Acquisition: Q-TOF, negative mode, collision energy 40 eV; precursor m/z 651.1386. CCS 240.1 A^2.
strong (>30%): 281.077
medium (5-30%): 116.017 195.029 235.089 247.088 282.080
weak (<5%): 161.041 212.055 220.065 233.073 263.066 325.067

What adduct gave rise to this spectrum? [2M-H]-. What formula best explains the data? C14H15FN2O4S. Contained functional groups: carboxylic acid; amide; lactam; thioether; benzene ring; aryl fluoride. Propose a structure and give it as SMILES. Fc1ccc(C(C)(NC(=O)CN2CSCC2=O)C(=O)O)cc1.
